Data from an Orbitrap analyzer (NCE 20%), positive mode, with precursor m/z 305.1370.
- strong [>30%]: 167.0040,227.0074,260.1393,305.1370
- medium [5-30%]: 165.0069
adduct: [M+Na]+
neutral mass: 282.1481
formula: C16H18N4O
smiles: C1CC1c1nccnc1NC(=O)c1cccc(N(C)C)c1
